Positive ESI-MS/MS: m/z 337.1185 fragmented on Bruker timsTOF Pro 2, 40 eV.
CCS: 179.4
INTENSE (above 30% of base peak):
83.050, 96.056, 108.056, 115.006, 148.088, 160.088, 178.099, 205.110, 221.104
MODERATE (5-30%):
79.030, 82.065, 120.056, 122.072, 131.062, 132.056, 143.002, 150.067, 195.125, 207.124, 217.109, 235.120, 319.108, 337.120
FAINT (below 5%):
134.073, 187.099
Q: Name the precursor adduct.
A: [M+H]+
Q: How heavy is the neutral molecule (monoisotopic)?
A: 336.1102
Q: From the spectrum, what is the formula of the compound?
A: C14H17ClN6O2
Q: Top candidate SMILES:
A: O=C(Cn1cc(Cl)cn1)NC1CCOCC1Nc1ccncn1
